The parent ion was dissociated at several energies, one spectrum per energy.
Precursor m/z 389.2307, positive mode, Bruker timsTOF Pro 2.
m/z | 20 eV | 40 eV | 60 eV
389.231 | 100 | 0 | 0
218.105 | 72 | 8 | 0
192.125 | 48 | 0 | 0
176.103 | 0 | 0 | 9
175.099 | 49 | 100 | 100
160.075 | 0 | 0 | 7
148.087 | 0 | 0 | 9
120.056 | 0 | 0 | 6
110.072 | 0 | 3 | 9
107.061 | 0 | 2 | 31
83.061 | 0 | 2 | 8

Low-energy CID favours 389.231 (C19H29N6O3+), whereas high-energy CID favours 175.099 (C9H11N4+).
ADDUCT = [M+H]+
FRAGMENTS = 218.105 C10H12N5O+; 192.125 C9H14N5+; 175.099 C9H11N4+
FORMULA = C19H28N6O3
SMILES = CC(NC(=O)NC(c1nccn1C)c1nccn1C)C1CC(C(=O)O)C1(C)C
